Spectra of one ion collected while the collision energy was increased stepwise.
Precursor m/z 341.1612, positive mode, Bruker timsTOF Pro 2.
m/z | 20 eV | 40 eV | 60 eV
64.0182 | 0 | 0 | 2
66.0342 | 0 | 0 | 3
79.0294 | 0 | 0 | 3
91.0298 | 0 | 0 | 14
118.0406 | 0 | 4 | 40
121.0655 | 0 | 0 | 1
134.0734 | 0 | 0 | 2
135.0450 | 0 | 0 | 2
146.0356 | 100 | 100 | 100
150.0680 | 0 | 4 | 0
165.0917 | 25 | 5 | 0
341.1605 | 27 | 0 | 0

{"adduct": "[M+H]+", "fragments": "165.0917 C10H13O2+; 146.0356 C7H4N3O+; 118.0406 C6H4N3+", "formula": "C18H20N4O3", "smiles": "COc1ccc(CCN(C)C(=O)c2cnn3cccnc23)cc1OC"}
